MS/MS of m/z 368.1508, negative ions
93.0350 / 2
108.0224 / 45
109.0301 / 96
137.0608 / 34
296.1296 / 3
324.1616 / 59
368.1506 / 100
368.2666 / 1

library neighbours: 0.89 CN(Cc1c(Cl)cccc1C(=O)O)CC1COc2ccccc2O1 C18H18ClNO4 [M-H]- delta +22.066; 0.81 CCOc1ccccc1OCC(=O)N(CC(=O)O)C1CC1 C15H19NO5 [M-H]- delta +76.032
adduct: [M-H]-
neutral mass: 369.1576
candidate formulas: C21H23NO5 (+1.2 ppm), C22H24FNOS (+4.9 ppm), C12H22F3N7OS (+6.0 ppm); 67 CHNOPSFCl formulas within 10 ppm
formula: C21H23NO5
smiles: CCOc1ccccc1OC1CCN(C(=O)c2ccc(C(=O)O)cc2)CC1
instrument: Bruker timsTOF Pro 2
collision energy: 20/40/60 eV combined
ccs: 208.1
